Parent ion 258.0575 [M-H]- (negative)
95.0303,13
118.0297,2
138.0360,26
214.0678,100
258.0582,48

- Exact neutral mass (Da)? 259.0645
- Formula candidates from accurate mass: C14H10FNO3 (+1.2 ppm), C6H14FN3O5S (+3.7 ppm), C9H14ClN5S (-4.1 ppm), C17H9NO2 (+5.6 ppm); 29 CHNOPSFCl formulas within 10 ppm
- Assigned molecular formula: C14H10FNO3
- Annotated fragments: 214.0678 C13H9FNO-, 138.0360 C7H5FNO-, 95.0303 C6H4F-
- Substructures: carboxylic acid, amide, benzene ring, aryl fluoride
- Report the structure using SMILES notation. O=C(O)c1cccc(NC(=O)c2ccc(F)cc2)c1
- Identify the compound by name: 3-(4-fluorobenzamido)benzoic acid
- Which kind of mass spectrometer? Bruker timsTOF Pro 2
- Which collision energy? 20/40/60 eV combined
- Collision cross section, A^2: 155.2
